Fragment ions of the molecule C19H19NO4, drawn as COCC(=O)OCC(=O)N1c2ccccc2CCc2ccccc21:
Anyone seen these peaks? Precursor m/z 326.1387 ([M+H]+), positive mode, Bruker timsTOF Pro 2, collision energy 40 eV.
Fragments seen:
236.108 ... 59 [C16H14NO+] / 221.083 ... 12 [C12H13O4+] / 220.077 ... 13 [C15H10NO+] / 218.097 ... 13 [C16H12N+] / 208.113 ... 100 [C15H14N+] / 207.105 ... 10 [C15H13N+] / 206.097 ... 11 [C15H12N+] / 204.081 ... 6 [C15H10N+] / 193.089 ... 41 [C14H11N+] / 192.082 ... 4 [C14H10N+] / 180.081 ... 17 [C13H10N+] / 91.055 ... 4 [C7H7+]
